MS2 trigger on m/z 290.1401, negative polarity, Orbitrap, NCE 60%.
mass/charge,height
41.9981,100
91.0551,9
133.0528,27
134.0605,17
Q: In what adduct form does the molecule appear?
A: [M-H]-
Q: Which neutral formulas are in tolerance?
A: C16H21NO4 (+1.1 ppm), C13H22FNO5 (-2.8 ppm), C9H18F5N5 (-3.0 ppm), C17H17N5 (-3.5 ppm); 8 CHNOPSFCl formulas within 5 ppm
Q: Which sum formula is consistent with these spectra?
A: C16H21NO4
Q: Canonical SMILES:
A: COC1CCCCC1NC(=O)c1cccc(CC(=O)O)c1
